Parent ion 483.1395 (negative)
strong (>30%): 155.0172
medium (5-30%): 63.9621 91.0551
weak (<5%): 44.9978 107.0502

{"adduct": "[M+HCOO]-", "formula": "C24H23FN2O3S", "smiles": "Cc1ccc(S(=O)(=O)N2CCCc3cc(NC(=O)Cc4ccc(F)cc4)ccc32)cc1", "instrument": "Orbitrap ID-X", "collision_energy": "60% (normalized)"}
